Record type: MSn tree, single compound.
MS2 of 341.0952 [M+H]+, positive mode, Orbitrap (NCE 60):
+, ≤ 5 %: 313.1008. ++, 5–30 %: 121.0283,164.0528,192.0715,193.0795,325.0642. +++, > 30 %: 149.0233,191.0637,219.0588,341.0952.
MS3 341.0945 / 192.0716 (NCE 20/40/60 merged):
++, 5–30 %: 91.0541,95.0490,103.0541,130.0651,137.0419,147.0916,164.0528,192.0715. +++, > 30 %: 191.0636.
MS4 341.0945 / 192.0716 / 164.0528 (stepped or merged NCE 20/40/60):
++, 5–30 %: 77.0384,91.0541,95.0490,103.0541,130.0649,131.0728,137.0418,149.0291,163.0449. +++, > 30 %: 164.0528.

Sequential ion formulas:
C18H17N2O3S+, minus C8H5O3 gives C10H12N2S+, minus CH2N gives C9H10NS+
{"formula": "C18H16N2O3S", "name": "(3-amino-4,5,6-trimethylthieno[2,3-b]pyridin-2-yl)(1,3-benzodioxol-5-yl)methanone", "smiles": "Cc1nc2sc(C(=O)c3ccc4c(c3)OCO4)c(N)c2c(C)c1C"}
